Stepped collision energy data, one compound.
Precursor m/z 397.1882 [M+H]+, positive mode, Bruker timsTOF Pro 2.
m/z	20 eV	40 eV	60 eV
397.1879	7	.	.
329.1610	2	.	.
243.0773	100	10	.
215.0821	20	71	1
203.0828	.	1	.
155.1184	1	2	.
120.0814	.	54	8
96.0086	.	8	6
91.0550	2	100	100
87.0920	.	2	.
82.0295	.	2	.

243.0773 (C13H11N2O3+) is most intense at low collision energy but is overtaken by 91.0550 (C7H7+) at high collision energy.
Question: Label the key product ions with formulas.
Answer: 243.0773 C13H11N2O3+; 215.0821 C12H11N2O2+; 120.0814 C8H10N+; 91.0550 C7H7+
Question: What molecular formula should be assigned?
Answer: C21H24N4O4
Question: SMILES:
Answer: O=C(Cn1c(=O)ccn(Cc2ccccc2)c1=O)N1CCN(C(=O)C2CC2)CC1
